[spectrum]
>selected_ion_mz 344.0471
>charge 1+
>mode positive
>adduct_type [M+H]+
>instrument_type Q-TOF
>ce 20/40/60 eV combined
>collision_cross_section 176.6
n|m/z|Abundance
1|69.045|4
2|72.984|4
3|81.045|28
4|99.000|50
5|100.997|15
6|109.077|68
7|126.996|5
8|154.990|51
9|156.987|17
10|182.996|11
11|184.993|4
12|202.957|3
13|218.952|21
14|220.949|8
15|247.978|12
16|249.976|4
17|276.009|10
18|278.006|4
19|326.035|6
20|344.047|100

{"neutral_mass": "343.0394", "precursor_ion": "C13H15ClN3O4S+", "fragments": "154.990 C7H4ClO2+; 109.077 C6H9N2+; 81.045 C4H5N2+", "formula": "C13H14ClN3O4S", "rdbe": "8", "groups": "carboxylic acid; sulfonamide; benzene ring; pyrazole; aryl chloride", "smiles": "O=C(O)c1cc(Cl)cc(S(=O)(=O)NCCCn2cccn2)c1"}
